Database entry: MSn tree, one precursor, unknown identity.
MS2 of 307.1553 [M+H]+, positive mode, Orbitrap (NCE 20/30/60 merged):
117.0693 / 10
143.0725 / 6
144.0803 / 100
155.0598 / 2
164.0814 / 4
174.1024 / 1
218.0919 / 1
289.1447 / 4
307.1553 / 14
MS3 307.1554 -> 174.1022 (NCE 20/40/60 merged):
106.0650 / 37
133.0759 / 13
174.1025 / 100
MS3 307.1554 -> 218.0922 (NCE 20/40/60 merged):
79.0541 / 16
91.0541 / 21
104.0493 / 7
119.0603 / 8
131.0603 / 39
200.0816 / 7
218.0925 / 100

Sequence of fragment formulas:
C18H19N4O+ -(C8H7NO)-> C10H12N3+
{"formula": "C18H18N4O", "smiles": "O=C(NCCc1c[nH]c2ccccc12)c1cc(C2CC2)ncn1"}
